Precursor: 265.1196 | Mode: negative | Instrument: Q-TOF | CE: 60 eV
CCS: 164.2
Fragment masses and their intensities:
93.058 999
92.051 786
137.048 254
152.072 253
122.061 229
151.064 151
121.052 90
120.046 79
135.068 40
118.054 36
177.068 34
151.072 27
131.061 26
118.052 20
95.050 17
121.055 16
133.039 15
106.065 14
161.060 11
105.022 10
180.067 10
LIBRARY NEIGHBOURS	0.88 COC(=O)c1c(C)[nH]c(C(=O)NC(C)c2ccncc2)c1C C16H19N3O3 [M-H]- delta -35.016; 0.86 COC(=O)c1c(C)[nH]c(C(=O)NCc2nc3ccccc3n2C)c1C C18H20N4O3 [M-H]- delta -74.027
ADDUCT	[M-H]-
CANDIDATE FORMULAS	C13H18N2O4 (+0.8 ppm), C13H24ClFS (-0.9 ppm), C14H14N6 (-4.2 ppm), C11H23FN2S2 (-6.7 ppm); 16 CHNOPSFCl formulas within 10 ppm
FORMULA	C13H18N2O4
GROUPS	ester, amide, methoxy, morpholine
SMILES	COC(=O)c1c(C)[nH]c(C(=O)N2CCOCC2)c1C
